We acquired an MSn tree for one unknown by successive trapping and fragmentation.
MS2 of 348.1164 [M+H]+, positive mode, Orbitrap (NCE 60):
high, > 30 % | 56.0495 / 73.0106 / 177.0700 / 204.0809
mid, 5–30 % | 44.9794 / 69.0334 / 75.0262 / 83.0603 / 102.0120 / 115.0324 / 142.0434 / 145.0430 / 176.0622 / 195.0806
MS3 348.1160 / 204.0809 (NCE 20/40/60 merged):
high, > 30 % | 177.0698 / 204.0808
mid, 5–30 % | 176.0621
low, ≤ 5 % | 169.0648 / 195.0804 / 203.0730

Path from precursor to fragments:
C20H18N3OS+, minus C5H8N2OS gives C15H10N+
{"formula": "C20H17N3OS", "smiles": "CCC1SC(NN=Cc2c3ccccc3cc3ccccc23)=NC1=O"}
